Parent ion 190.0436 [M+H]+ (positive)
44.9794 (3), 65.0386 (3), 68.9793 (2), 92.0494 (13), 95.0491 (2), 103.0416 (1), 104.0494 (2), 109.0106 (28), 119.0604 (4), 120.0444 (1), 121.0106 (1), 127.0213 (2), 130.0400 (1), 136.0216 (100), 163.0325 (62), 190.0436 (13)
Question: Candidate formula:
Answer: C9H7N3S
Question: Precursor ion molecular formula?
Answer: C9H8N3S+
Question: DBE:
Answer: 8
Question: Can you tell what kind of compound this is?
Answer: Organoheterocyclic compounds > Benzotriazoles > Triazolobenzothiazoles
Question: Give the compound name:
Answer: Tricyclazole
Question: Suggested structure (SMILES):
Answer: Cc1cccc2sc3nncn3c12
Question: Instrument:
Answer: Orbitrap ID-X
Question: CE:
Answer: 60% (normalized)
